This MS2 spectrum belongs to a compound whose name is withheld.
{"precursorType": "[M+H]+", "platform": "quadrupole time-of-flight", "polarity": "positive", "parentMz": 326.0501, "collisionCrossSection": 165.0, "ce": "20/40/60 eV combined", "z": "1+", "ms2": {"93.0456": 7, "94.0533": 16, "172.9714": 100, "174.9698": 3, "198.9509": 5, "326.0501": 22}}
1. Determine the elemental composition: C13H16BrN3O2
2. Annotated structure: CC1(C)OCC2CC21NC(=O)Nc1ccncc1Br
